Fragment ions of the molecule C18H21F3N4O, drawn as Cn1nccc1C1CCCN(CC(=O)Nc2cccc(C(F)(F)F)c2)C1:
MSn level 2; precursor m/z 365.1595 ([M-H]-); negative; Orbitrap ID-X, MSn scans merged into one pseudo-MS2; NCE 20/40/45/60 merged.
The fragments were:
>30% | 160.0378 [C7H5F3N-], 365.1593 [C18H20F3N4O-]
5-30% | 100.0193 [C7H2N-], 120.0256 [C7H3FN-], 217.0588, 229.0590 [C10H8F3N2O-]
<5% | 68.9957 [CF3-], 200.0327 [C9H5F3NO-]
